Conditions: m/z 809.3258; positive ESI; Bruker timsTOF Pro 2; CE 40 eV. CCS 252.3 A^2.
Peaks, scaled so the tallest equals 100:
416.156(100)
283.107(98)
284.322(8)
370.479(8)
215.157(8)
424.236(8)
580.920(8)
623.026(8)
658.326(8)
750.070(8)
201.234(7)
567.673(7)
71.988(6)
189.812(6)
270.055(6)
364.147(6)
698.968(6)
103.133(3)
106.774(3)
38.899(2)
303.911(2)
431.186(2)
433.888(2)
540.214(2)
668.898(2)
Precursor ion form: [2M+Na]+
MolecularFormula: C22H23N3O4
Interpreted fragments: 283.107 C16H15N2O3+
Structure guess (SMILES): COc1cc(OC)cc(C2CCN(C(=O)c3nn(-c4ccccc4)cc3O)C2)c1
What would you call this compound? 3-[3-(3,5-dimethoxyphenyl)pyrrolidine-1-carbonyl]-1-phenyl-1H-pyrazol-4-ol
